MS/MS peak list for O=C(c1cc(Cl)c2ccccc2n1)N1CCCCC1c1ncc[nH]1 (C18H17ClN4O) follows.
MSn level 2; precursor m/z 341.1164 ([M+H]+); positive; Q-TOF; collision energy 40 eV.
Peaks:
81.0459:7.0 <C4H5N2+>
84.0817:3.1 <C5H10N+>
106.0535:2.6
107.0612:7.8 <C6H7N2+>
119.0613:4.8 <C7H7N2+>
120.0692:4.2
133.0769:3.4 <C8H9N2+>
135.0927:48.9
162.0115:100.0 <C9H5ClN+>
164.0270:8.5 <C9H7ClN+>
178.0988:17.6
180.0217:6.7
190.0065:12.7 <C10H5ClNO+>
241.0536:6.8 <C14H10ClN2+>
255.0694:3.4 <C15H12ClN2+>
259.0644:2.2 <C14H12ClN2O+>
272.0601:3.4
273.0796:5.4 <C15H14ClN2O+>
323.1061:2.1 <C18H16ClN4+>
341.1172:4.4 <C18H18ClN4O+>
